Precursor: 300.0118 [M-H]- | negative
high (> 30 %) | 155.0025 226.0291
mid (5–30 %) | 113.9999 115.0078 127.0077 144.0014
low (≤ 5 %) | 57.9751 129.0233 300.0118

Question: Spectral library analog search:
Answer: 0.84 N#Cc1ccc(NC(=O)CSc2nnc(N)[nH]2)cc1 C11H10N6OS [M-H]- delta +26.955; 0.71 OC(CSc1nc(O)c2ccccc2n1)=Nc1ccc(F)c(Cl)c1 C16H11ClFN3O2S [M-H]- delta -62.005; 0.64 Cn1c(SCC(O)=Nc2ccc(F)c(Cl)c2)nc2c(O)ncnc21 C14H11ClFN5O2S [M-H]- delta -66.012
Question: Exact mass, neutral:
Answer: 301.0200
Question: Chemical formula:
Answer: C10H9ClFN5OS
Question: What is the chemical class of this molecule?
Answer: Benzenoids > Benzene and substituted derivatives > Anilides
Question: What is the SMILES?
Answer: Nc1nc(SCC(=O)Nc2ccc(F)c(Cl)c2)n[nH]1
Question: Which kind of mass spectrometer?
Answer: Orbitrap ID-X
Question: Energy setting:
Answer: 30% (normalized)
